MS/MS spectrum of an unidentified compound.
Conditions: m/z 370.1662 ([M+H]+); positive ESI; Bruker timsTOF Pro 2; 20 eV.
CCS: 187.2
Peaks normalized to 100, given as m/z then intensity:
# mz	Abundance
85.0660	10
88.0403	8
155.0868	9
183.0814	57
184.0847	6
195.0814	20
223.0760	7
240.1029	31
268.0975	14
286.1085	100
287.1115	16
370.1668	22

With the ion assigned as [M+H]+, the free molecule has mass 370.1662 - 1.0073 = 369.1589.
64 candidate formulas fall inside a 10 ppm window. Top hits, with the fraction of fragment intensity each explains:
C12H25FN5O5P +3.2 ppm, 83%
C21H23NO5 +3.5 ppm, 86%
C11H21F2N7O5 +4.6 ppm, 88%
Fragment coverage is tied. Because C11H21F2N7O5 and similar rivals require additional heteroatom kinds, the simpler C21H23NO5 is chosen (+3.5 ppm; RDBE 11).
Here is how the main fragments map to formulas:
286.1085 C16H16NO4+, loss of C5H8O
268.0975 C16H14NO3+, loss of C5H10O2
240.1029 C15H14NO2+, loss of C6H10O3
223.0760 C15H11O2+, loss of C6H13NO3
195.0814 C14H11O+, loss of C7H13NO4
183.0814 C13H11O+, loss of C8H13NO4
155.0868 C12H11+, loss of C9H13NO5
88.0403 C3H6NO2+, loss of C18H18O3
85.0660 C5H9O+, loss of C16H15NO4
Structural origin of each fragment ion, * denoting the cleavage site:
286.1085 *N(CC(=O)O)C(=O)COc1ccccc1-c1ccccc1
268.0975 *C(=O)CN(*)C(=O)COc1ccccc1-c1ccccc1
240.1029 *CN(*)C(=O)COc1ccccc1-c1ccccc1
183.0814 *COc1ccccc1-c1ccccc1
Solution: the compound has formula C21H23NO5 and SMILES c1cccc(OCC(=O)N(CC(=O)O)C2CCOCC2)c1-c1ccccc1.
